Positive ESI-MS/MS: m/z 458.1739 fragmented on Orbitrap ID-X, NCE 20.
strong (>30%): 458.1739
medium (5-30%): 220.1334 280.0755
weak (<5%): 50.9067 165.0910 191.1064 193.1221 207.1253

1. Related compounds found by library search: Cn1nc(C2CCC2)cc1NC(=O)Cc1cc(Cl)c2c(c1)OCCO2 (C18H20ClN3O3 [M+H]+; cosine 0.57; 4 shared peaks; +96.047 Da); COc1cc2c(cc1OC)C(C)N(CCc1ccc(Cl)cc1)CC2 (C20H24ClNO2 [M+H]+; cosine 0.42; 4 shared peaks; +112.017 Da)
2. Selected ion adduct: [M+H]+
3. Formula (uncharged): C23H27N3O5S
4. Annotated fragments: 220.1334 C13H18NO2+; 207.1253 C12H17NO2+; 191.1064 C12H15O2+; 165.0910 C10H13O2+
5. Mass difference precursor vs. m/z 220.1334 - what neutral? C10H10N2O3S
6. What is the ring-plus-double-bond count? 12
7. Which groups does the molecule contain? ester, methoxy, tertiary amine, benzene ring, thiophene, pyrimidine
8. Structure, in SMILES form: CCOC(=O)c1sc2nc(CN3CCc4cc(OC)c(OC)cc4C3C)[nH]c(=O)c2c1C
